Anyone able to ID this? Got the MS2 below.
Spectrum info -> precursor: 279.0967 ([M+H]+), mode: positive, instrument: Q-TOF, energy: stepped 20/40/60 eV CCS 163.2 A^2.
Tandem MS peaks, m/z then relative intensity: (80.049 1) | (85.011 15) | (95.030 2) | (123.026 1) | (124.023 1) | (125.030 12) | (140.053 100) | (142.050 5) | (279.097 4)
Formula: C14H15FN2OS
Resolved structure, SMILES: CCc1nc(C(C)NC(=O)c2cccc(F)c2)cs1
